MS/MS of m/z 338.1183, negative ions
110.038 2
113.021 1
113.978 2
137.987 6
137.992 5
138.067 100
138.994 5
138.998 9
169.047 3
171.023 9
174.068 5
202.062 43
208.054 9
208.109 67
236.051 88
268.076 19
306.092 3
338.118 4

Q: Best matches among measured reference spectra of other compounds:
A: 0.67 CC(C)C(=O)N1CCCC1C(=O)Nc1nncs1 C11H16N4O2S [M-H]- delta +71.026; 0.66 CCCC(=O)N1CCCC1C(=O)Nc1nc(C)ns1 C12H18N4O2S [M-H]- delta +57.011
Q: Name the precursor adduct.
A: [M-H]-
Q: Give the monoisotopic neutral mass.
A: 339.1253
Q: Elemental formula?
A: C15H21N3O4S
Q: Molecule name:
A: methyl 2-{2-[1-(2-methylpropanoyl)pyrrolidine-2-amido]-1,3-thiazol-4-yl}acetate
Q: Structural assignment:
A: COC(=O)Cc1csc(NC(=O)C2CCCN2C(=O)C(C)C)n1
Q: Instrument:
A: Bruker timsTOF Pro 2
Q: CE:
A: 40 eV
Q: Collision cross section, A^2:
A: 185.7
